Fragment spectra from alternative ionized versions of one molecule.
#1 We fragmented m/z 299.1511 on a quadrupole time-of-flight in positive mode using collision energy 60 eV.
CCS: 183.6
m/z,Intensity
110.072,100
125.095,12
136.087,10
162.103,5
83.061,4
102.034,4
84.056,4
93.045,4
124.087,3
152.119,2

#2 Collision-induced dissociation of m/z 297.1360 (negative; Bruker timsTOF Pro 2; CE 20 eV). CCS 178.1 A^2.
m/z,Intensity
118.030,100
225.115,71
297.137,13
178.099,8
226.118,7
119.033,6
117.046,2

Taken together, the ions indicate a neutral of 298.1438 from 299.1511 as [M+H]+; 298.1433 from 297.1360 as [M-H]-.
From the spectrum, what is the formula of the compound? C16H18N4O2
Annotate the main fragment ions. from the [M+H]+ precursor, 162.103 C9H12N3+, 136.087 C7H10N3+, 110.072 C5H8N3+, 102.034 C7H4N+, 84.056 C3H6N3+
SMILES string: CC(Oc1ccc(C#N)cc1)C(=O)Nc1cc(C(C)C)n[nH]1
